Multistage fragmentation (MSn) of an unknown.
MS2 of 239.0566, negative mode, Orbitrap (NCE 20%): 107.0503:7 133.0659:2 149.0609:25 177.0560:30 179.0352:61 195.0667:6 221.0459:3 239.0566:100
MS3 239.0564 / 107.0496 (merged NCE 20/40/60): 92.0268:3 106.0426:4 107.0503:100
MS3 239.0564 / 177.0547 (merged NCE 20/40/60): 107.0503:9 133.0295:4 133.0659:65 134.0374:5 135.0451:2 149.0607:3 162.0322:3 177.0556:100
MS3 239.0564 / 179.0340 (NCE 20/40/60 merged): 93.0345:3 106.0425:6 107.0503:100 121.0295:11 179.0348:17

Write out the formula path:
C11H11O6-, minus C4H4O5 gives C7H7O-
C11H11O6-, minus CH2O3 gives C10H9O3-
C11H11O6-, minus C2H4O2 gives C9H7O4-
- What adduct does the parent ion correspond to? [M-H]-
- Which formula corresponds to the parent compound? C11H12O6
- Which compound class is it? Phenylpropanoids and polyketides / Phenylpropanoic acids
- What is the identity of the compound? Eucomic acid
- Best-matching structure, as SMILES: O=C(O)CC(O)(Cc1ccc(O)cc1)C(=O)O
